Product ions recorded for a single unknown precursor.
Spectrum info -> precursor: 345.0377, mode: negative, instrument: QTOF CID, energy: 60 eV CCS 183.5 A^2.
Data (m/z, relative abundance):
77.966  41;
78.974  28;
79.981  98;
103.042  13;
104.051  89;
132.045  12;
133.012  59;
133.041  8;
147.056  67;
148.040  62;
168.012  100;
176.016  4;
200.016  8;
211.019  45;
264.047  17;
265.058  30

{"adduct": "[M-H]-", "formula": "C16H14N2O3S2", "name": "N-(4-methyl-3-sulfamoylphenyl)-1-benzothiophene-5-carboxamide", "smiles": "Cc1ccc(NC(=O)c2ccc3sccc3c2)cc1S(N)(=O)=O"}
